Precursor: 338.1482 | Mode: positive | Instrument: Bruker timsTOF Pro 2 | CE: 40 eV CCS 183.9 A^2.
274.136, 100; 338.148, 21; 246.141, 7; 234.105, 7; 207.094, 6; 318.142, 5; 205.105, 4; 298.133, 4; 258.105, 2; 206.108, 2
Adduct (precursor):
[M+H]+
What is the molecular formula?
C17H18F3N3O
Which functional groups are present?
amide, benzene ring, pyrazole, aryl fluoride
Candidate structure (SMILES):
Cc1cc(C)n(-c2ccc(NC(=O)C3(C)CC(F)(F)C3)cc2F)n1
